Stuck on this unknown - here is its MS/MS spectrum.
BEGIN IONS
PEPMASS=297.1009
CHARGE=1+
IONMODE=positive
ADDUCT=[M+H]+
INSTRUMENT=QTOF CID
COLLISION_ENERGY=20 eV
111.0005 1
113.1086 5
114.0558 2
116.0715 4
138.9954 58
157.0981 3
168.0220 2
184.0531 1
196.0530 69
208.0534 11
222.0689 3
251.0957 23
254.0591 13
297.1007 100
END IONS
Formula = C14H17ClN2O3
Groups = carboxylic acid; amide; tertiary amine; benzene ring; aryl chloride
Smiles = O=C(O)CN1CCCN(C(=O)c2ccccc2Cl)CC1
